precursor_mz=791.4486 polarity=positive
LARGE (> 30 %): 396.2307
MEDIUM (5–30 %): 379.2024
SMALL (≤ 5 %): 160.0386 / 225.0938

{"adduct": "[2M+H]+", "formula": "C23H29N3O3", "smiles": "COc1ccc(CCC2CCN(C(=O)c3ccc(CNC(N)=O)cc3)CC2)cc1", "instrument": "Bruker timsTOF Pro 2", "collision_energy": "stepped 20/40/60 eV", "ccs": "286.1"}
